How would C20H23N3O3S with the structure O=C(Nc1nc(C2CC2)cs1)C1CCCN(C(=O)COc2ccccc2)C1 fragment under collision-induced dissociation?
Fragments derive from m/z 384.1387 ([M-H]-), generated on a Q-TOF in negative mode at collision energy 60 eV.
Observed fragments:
m/e	Relative intensity	assignment
92.0496	0.05	C6H6N-
93.0338	0.88	C6H5O-
97.9928	0.04
104.0373	0.08
105.0447	0.10	C6H5N2-
118.0649	0.03	C8H8N-
123.0019	0.04	C5H3N2S-
137.0182	0.02	C6H5N2S-
138.0244	0.14
139.0332	0.31	C6H7N2S-
150.0668	0.13
152.0827	1.00
207.0961	0.04	C11H15N2S-
248.0846	0.02
250.1011	0.11	C12H16N3OS-
286.1184	0.04
